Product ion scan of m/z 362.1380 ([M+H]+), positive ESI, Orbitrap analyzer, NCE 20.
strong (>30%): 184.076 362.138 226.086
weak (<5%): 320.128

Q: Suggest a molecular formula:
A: C22H19NO4
Q: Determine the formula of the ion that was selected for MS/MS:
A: C22H20NO4+
Q: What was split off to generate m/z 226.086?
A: C8H8O2
Q: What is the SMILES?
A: CC(=O)Oc1ccc(C(c2ccc(OC(C)=O)cc2)c2ccccn2)cc1
Q: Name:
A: bisacodyl
